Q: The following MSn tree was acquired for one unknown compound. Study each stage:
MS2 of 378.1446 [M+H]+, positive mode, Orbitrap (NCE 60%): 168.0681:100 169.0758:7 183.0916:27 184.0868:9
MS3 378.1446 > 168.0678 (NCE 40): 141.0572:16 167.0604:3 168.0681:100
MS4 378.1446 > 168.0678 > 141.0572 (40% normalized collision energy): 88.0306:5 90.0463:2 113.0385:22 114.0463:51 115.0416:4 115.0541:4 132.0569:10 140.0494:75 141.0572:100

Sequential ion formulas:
C21H20N3O4+ -(C10H12NO4)-> C11H8N2+ -(CHN)-> C10H7N+
FORMULA	C21H19N3O4
SMILES	CC(Oc1ccc2c(c1)OCO2)C(=O)NCc1cccnc1-c1ccncc1
